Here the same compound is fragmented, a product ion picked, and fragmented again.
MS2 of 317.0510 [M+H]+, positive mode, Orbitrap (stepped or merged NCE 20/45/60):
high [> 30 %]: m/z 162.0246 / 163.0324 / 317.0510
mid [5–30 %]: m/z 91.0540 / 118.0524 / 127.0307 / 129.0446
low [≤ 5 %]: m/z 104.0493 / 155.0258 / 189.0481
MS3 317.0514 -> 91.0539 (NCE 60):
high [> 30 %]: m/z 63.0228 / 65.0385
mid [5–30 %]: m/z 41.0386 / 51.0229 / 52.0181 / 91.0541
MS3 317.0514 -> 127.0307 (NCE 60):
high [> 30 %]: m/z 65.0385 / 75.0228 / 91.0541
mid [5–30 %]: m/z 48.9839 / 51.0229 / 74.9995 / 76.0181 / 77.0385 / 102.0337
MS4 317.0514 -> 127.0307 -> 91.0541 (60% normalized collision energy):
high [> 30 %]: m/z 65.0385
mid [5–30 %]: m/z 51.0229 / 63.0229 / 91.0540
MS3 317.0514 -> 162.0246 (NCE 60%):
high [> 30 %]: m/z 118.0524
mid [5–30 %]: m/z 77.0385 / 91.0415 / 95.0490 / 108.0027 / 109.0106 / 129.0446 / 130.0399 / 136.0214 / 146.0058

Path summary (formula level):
C16H14ClN2OS+ -(C9H7ClN2OS)-> C7H7+
C16H14ClN2OS+ -(C9H6N2OS)-> C7H8Cl+ -(ClH)-> C7H7+
C16H14ClN2OS+ -(C8H8ClO)-> C8H6N2S+
Formula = C16H13ClN2OS
Smiles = Clc1ccc(OCCSc2ncnc3ccccc23)cc1
Name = 4-{[2-(4-chlorophenoxy)ethyl]sulfanyl}quinazoline
